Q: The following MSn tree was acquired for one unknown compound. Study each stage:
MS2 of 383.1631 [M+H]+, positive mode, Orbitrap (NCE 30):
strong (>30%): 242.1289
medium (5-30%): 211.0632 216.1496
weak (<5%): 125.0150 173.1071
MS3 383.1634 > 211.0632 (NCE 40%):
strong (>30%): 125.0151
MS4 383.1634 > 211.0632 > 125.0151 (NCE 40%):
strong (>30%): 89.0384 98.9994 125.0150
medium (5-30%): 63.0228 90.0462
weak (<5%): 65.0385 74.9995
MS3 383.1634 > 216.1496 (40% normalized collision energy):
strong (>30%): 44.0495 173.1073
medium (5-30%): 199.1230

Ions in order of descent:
C21H24ClN4O+ -(C11H12N2)-> C10H12ClN2O+ -(C3H6N2O)-> C7H6Cl+
C21H24ClN4O+ -(C8H6ClNO)-> C13H18N3+
FORMULA: C21H23ClN4O
SMILES: Cc1nn(CCNC(=O)NCc2ccc(Cl)cc2)c(C)c1-c1ccccc1
